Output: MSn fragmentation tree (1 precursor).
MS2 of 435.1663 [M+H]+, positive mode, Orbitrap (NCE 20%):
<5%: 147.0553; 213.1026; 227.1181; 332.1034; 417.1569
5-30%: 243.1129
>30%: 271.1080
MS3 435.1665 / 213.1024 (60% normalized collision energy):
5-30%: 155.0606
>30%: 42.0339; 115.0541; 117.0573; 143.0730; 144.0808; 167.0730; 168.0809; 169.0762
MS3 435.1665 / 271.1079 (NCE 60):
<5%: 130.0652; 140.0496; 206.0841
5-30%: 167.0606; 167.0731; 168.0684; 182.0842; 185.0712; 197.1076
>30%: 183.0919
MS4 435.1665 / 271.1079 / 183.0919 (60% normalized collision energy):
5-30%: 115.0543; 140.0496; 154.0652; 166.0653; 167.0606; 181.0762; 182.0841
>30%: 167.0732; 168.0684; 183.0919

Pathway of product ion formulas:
C23H23N4O5+, minus C10H10N2O4 gives C13H13N2O+
C23H23N4O5+, minus C8H8N2O2 gives C15H15N2O3+, minus C3H4O3 gives C12H11N2+
{"formula": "C23H22N4O5", "class": "Diazanaphthalenes / Benzodiazines", "name": "Tryptoquivaline Q", "smiles": "CC1(C)NC2N(C1=O)c1ccccc1C2(O)CC(C(=O)O)n1cnc2ccccc2c1=O"}
